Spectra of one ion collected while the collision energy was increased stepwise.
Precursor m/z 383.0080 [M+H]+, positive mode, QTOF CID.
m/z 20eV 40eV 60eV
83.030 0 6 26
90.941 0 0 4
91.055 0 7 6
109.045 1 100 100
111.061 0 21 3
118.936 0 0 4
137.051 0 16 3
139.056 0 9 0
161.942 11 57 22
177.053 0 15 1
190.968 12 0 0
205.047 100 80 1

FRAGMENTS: 205.047 C9H8F3O2+, 190.968 C5H4ClN2O2S+, 177.053 C8H8F3O+, 161.942 C4HClNO2S+
FORMULA: C13H10ClF3N2O4S
SMILES: COc1cccc(OC(F)(F)F)c1CNC(=O)c1snc(O)c1Cl
